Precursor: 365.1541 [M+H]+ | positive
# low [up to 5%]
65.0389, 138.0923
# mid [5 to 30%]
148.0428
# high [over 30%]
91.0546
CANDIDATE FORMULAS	C18H22ClFN4O (+0.6 ppm), C18H24N2O4S (+3.1 ppm), C15H26Cl2N4O2 (+9.7 ppm); 89 CHNOPSFCl formulas within 10 ppm
FORMULA	C18H24N2O4S
FRAGMENTS	148.0428 C5H10NO2S+, 91.0546 C7H7+
DIAGNOSTIC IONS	91.0546 = benzyl/tropylium
NAME	1-(1,1-dioxo-1lambda6-thiolan-3-yl)-5-oxo-N-(1-phenylpropyl)pyrrolidine-3-carboxamide
SMILES	CCC(NC(=O)C1CC(=O)N(C2CCS(=O)(=O)C2)C1)c1ccccc1
INSTRUMENT	Bruker timsTOF Pro 2
COLLISION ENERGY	60 eV
CCS	185.4
